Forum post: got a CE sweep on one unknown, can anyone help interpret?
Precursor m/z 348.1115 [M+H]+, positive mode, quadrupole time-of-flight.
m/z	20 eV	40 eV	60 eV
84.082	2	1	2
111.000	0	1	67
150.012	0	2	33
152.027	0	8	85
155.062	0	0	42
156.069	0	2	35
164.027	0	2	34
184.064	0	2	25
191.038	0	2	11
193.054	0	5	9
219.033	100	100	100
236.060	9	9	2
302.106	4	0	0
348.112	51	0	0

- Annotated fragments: 219.033 C11H8ClN2O+; 191.038 C10H8ClN2+; 156.069 C10H8N2+; 111.000 C6H4Cl+
- Neutral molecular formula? C17H18ClN3O3
- Annotated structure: Cc1c(C(=O)NC(C)(C(=O)O)C2CC2)cnn1-c1cccc(Cl)c1
- Name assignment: 2-{[1-(3-chlorophenyl)-5-methyl-1H-pyrazol-4-yl]formamido}-2-cyclopropylpropanoic acid
